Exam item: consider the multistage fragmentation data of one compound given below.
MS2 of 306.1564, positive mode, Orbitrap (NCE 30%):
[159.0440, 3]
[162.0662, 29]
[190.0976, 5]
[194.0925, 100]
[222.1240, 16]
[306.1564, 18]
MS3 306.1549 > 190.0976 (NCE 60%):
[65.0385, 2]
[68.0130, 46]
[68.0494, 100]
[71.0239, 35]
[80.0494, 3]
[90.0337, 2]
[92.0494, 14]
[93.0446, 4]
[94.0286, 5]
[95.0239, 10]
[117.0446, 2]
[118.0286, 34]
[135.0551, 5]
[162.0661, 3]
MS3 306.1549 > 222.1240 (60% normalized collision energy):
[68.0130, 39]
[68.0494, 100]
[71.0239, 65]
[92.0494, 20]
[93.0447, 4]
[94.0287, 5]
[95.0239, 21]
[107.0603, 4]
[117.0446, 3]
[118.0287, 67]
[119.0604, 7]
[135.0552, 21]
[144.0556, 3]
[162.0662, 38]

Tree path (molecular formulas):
C14H20N5O3+ -(C4H8N2O2)-> C10H12N3O+
C14H20N5O3+ -(C3H4N2O)-> C11H16N3O2+
How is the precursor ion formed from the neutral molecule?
[M+H]+
Based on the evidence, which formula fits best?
C14H19N5O3
Structural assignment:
CCOc1cc(N2CC(OC)CC2c2nnc(C)o2)ncn1
